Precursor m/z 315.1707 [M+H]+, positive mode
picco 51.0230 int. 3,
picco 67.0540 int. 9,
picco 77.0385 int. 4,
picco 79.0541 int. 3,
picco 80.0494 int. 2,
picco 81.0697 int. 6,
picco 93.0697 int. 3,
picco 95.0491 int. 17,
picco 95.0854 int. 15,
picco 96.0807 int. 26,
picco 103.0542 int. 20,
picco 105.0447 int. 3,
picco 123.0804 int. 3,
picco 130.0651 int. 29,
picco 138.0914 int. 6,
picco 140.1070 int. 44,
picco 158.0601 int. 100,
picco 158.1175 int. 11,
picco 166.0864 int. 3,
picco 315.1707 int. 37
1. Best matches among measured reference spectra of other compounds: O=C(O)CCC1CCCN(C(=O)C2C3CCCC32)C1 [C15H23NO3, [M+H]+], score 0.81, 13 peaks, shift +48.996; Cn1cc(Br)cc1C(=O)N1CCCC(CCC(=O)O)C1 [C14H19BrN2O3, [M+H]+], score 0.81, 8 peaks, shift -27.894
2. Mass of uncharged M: 314.1630
3. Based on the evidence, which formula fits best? C18H22N2O3
4. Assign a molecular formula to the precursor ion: C18H23N2O3+
5. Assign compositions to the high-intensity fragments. 158.1175 C8H16NO2+, 158.0601 C10H8NO+, 140.1070 C8H14NO+, 130.0651 C9H8N+, 96.0807 C6H10N+, 95.0854 C7H11+, 95.0491 C6H7O+, 67.0540 C5H7+
6. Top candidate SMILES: Cc1[nH]c2ccccc2c1C(=O)N1CCCC(CCC(=O)O)C1
7. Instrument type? Orbitrap ID-X, MSn scans merged into one pseudo-MS2
8. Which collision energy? merged NCE 20/30/40/60
